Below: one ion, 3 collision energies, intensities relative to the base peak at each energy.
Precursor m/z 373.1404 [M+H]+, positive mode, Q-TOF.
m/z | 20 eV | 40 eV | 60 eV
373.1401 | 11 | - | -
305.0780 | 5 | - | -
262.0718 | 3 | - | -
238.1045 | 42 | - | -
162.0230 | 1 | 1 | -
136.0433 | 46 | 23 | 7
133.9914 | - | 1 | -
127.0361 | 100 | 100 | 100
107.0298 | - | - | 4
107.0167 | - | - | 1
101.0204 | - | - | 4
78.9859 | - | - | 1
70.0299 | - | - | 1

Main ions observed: 238.1045 C13H14F2NO+; 136.0433 C4H10NO2S+; 127.0361 C7H5F2+
Formula: C17H22F2N2O3S
Suggested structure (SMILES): C(=O)(N1CCS(=O)(=O)CC1)N(Cc1c(F)cccc1F)C1CCCC1
